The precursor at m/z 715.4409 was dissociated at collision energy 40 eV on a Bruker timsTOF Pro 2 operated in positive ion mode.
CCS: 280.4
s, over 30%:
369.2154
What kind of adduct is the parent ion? [2M+Na]+. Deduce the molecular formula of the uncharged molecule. C20H30N2O3. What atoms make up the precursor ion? C40H60N4NaO6+. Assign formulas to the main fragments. 369.2154 C20H30N2NaO3+.
